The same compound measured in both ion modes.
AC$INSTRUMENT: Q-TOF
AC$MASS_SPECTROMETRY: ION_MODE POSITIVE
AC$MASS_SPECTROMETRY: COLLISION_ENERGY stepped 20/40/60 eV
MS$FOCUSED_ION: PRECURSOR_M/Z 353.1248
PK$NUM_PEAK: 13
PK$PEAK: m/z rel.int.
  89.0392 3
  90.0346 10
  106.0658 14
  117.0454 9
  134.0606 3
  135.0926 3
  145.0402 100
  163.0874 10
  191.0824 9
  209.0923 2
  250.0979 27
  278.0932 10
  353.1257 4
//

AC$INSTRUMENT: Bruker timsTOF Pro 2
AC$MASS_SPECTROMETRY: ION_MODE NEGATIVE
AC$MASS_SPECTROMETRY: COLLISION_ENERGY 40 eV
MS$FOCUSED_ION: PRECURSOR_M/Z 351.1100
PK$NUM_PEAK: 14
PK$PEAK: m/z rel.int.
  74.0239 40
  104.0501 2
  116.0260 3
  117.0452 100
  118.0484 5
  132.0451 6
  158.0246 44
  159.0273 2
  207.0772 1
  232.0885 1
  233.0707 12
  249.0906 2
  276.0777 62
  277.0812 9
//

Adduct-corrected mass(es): 352.1175 from 353.1248 as [M+H]+; 352.1173 from 351.1100 as [M-H]-.
Molecular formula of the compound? C18H16N4O4. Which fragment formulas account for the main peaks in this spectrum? from the [M-H]- precursor, 276.0777 C16H10N3O2-, 233.0707 C15H9N2O-, 158.0246 C9H4NO2-, 117.0452 C7H5N2-, 74.0239 C2H4NO2-. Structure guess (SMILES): O=C(O)CNC(=O)Cc1ccc(NC(=O)c2n[nH]c3ccccc23)cc1.
